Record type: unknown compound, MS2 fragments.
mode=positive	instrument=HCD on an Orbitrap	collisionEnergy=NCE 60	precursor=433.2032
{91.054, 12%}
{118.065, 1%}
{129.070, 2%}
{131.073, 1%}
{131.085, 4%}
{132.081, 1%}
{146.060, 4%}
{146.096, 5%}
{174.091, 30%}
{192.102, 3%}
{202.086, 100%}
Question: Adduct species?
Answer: [M+H]+
Question: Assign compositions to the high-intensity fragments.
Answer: 202.086 C12H12NO2+, 174.091 C11H12NO+, 146.096 C10H12N+, 146.060 C9H8NO+, 131.085 C10H11+, 91.054 C7H7+
Question: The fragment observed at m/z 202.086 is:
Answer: C12H12NO2+
Question: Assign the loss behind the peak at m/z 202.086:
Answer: C13H14FN3
Question: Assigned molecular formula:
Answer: C25H25FN4O2
Question: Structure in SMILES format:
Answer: Cc1ccc(C(=O)N2CCCn3nc(-c4ccc(F)cc4)cc3C2)cc1N1CCCC1=O
